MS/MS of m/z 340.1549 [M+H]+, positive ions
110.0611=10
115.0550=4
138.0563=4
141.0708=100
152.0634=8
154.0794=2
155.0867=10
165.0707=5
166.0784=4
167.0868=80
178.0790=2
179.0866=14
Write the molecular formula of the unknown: C20H21NO4
Fragmentation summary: 179.0866 C14H11+, 167.0868 C13H11+, 155.0867 C12H11+, 141.0708 C11H9+, 110.0611 C6H8NO+
Canonical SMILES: O=C(O)C1CC(C(=O)N2CC(OCc3cccc4ccccc34)C2)C1
Which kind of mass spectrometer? Bruker timsTOF Pro 2
Collision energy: 40 eV
CCS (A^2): 182.8
